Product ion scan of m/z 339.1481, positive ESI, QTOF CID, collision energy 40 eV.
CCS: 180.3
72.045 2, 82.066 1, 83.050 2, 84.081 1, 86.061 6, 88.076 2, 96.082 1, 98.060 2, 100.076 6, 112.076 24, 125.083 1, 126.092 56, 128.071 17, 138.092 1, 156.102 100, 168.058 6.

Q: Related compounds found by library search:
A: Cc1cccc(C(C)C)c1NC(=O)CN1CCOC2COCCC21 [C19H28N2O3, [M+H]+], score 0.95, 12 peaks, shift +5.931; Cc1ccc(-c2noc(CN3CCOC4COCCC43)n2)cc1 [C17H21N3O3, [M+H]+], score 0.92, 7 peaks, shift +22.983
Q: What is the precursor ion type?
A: [M+H]+
Q: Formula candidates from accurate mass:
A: C18H18F4N2 (+0.6 ppm), C13H24F2N4S2 (-0.7 ppm), C17H23ClN2O3 (+3.3 ppm), C12H23FN4O4S (-4.7 ppm); 54 CHNOPSFCl formulas within 10 ppm
Q: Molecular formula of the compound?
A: C17H23ClN2O3
Q: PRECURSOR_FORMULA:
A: C17H24ClN2O3+
Q: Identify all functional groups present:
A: amide; tertiary amine; benzene ring; morpholine; aryl chloride
Q: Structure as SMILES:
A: Cc1cc(C)c(NC(=O)CN2CCOC3COCCC32)c(Cl)c1
